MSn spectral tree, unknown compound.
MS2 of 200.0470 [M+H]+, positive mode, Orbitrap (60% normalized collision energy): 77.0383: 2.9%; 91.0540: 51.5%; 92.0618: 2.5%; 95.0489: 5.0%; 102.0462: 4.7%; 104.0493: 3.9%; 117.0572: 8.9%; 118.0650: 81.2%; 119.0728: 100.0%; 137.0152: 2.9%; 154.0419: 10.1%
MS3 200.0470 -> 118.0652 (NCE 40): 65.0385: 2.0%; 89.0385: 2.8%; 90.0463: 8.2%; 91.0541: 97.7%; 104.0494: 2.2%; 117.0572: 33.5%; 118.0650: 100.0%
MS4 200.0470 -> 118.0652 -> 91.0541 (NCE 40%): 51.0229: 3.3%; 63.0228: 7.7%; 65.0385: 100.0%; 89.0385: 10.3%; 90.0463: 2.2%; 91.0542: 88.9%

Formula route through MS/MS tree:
C9H11ClNO2+ -(CH3ClO2)-> C8H8N+ -(CHN)-> C7H7+
Formula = C9H10ClNO2
Smiles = NC(Cc1ccccc1Cl)C(=O)O
